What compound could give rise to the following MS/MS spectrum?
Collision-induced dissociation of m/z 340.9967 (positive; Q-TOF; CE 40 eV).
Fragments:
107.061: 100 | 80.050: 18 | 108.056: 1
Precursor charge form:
[M+H]+
Molecular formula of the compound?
C13H13BrN2O2S
Structure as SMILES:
c1(C)cc(Br)ccc1S(=O)(=O)NCc1ccncc1
